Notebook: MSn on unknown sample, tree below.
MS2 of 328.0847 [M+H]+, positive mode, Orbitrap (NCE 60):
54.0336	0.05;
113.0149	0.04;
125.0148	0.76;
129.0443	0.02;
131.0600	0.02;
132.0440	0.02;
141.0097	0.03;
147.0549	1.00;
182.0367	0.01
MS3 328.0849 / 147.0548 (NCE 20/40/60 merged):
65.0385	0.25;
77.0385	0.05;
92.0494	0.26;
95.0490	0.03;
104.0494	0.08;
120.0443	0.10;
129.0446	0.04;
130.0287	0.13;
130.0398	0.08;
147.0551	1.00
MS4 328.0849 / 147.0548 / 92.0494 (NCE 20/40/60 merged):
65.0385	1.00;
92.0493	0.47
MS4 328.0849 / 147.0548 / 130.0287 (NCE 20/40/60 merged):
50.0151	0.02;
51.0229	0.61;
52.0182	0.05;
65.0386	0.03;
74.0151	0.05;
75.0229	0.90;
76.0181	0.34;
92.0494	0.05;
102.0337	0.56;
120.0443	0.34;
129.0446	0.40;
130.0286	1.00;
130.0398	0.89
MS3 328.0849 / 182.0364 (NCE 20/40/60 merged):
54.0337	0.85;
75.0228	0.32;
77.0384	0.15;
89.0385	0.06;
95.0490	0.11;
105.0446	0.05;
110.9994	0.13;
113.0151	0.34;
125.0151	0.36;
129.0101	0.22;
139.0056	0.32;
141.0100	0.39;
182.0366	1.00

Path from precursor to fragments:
C17H15ClN3O2+, minus C9H8ClNO gives C8H7N2O+, minus C2HNO gives C6H6N+
C17H15ClN3O2+, minus C9H8ClNO gives C8H7N2O+, minus H3N gives C8H4NO+
C17H15ClN3O2+, minus C8H6N2O gives C9H9ClNO+
Provide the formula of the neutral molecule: C17H14ClN3O2. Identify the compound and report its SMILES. O=C(Cn1cnc2ccccc2c1=O)NCc1ccc(Cl)cc1.
